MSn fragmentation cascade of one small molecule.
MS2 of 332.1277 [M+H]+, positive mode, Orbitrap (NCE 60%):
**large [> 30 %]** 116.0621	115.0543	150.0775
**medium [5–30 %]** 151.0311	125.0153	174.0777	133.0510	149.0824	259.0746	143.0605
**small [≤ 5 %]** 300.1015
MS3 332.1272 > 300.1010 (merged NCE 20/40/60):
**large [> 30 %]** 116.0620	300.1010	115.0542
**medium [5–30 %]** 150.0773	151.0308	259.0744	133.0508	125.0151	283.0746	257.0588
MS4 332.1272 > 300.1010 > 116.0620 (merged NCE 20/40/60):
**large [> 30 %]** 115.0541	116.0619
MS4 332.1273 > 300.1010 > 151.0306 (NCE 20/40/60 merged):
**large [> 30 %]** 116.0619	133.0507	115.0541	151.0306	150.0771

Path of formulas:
C16H19ClN5O+ -(CH4O)-> C15H15ClN5+ -(C6H7ClN5)-> C9H8+
C16H19ClN5O+ -(CH4O)-> C15H15ClN5+ -(C6H7N5)-> C9H8Cl+
{"formula": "C16H18ClN5O", "smiles": "COC(C)(CNc1ncnc2c1cnn2C)c1cccc(Cl)c1"}
